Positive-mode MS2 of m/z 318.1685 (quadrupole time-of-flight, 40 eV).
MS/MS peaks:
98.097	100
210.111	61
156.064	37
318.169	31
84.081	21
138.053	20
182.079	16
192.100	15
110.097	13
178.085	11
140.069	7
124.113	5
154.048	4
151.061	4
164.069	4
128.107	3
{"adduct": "[M+H]+", "neutral_mass": "317.1603", "precursor_ion": "C16H23F3NO2+", "fragments": "210.111 C9H15F3NO+, 156.064 C5H9F3NO+, 98.097 C6H12N+", "diagnostic_ions": "84.081 = tetrahydropyridinium (piperidine type)", "formula": "C16H22F3NO2", "rdbe": "5", "groups": "alcohol, tertiary amine, benzene ring, piperidine, trifluoromethyl", "smiles": "Cc1ccc(OC2CCN(CC(O)CC(F)(F)F)CC2)cc1", "name": "4,4,4-trifluoro-1-[4-(4-methylphenoxy)piperidin-1-yl]butan-2-ol"}
